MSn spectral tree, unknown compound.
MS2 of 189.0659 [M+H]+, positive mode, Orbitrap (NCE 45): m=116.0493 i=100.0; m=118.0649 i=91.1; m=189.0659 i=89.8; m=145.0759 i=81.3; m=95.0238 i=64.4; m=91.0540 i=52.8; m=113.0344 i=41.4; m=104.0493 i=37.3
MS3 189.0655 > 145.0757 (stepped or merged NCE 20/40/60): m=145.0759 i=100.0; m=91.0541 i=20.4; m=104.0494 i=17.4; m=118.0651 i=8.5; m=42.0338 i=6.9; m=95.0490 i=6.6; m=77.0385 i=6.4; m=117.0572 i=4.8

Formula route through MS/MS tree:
C10H9N2O2+ -(CO2)-> C9H9N2+
Question: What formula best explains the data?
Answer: C10H8N2O2
Question: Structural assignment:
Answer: O=C(O)c1cncn1-c1ccccc1
